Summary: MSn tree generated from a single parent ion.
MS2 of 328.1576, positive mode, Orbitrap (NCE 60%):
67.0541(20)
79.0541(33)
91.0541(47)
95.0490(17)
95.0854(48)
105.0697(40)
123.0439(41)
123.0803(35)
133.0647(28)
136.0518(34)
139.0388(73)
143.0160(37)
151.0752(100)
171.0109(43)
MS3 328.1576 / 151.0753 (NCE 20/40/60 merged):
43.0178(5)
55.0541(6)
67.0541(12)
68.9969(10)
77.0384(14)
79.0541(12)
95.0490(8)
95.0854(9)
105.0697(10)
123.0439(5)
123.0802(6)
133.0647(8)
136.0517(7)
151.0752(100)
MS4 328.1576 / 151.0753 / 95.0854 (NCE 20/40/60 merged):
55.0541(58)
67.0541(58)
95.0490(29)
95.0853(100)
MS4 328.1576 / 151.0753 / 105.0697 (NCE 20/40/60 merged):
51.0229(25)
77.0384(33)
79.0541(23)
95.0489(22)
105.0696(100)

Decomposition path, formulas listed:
C16H26NO4S+, minus C7H15NO2S gives C9H11O2+, minus C2O2 gives C7H11+
C16H26NO4S+, minus C7H15NO2S gives C9H11O2+, minus CH2O2 gives C8H9+
Question: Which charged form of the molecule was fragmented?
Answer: [M+H]+
Question: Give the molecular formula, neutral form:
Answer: C16H25NO4S
Question: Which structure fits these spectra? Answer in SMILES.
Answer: CCOc1cc(S(=O)(=O)NC2CCCC2)c(OCC)cc1C
